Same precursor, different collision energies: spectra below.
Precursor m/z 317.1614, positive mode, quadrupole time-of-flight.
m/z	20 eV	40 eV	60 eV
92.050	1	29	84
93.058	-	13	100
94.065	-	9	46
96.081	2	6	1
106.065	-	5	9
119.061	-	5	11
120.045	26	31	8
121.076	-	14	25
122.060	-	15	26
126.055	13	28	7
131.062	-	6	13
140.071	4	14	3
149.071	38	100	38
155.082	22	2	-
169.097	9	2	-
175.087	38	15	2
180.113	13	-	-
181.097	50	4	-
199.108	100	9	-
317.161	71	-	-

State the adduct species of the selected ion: [M+H]+
Which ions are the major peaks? 181.097 C9H13N2O2+; 180.113 C9H14N3O+; 175.087 C10H11N2O+; 155.082 C7H11N2O2+; 149.071 C8H9N2O+; 140.071 C7H10NO2+; 131.062 C8H7N2+; 126.055 C6H8NO2+
Anyone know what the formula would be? C16H20N4O3
Name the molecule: N-methyl-1-[1-(5-methylpyridine-3-carbonyl)azetidin-3-yl]-5-oxopyrrolidine-3-carboxamide
Any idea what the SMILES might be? C(=O)(c1cncc(C)c1)N1CC(N2CC(C(=O)NC)CC2=O)C1
